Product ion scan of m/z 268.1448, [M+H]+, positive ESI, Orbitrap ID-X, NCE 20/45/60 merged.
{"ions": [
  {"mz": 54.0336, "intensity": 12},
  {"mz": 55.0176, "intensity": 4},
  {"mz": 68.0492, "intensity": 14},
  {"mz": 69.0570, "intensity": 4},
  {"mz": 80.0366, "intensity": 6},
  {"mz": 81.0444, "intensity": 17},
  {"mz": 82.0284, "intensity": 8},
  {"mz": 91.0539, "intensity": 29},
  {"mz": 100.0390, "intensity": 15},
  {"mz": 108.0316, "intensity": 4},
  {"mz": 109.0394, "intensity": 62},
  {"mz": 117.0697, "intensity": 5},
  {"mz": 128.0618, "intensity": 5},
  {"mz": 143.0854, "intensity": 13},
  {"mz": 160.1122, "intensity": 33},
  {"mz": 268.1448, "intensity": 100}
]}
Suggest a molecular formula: C16H17N3O. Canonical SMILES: O=C(c1ccnnc1)N1CCC(Cc2ccccc2)C1.
